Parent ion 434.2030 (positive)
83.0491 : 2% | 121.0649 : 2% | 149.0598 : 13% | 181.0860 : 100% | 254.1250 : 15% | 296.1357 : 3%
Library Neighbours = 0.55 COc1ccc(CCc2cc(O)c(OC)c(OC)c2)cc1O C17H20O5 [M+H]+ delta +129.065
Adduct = [M+H]+
Candidate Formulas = C23H32ClN3OS (+0.6 ppm), C20H27N5O6 (-0.9 ppm), C18H27ClF3N7 (-2.6 ppm), C24H33ClNO2P (+4.6 ppm); 63 CHNOPSFCl formulas within 5 ppm
Formula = C20H27N5O6
Fragments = 296.1357 C12H18N5O4+; 254.1250 C10H16N5O3+; 181.0860 C10H13O3+; 149.0598 C9H9O2+
Groups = alcohol, methoxy, benzene ring, imidazole, pyrimidine
Smiles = c1(=O)n(C)c(=O)c2c(nc(NC(CO)c3ccc(OC)c(OC)c3)n2CCOC)n1C
Name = Sdz mks 492
Instrument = Orbitrap ID-X
Collision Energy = NCE 20%
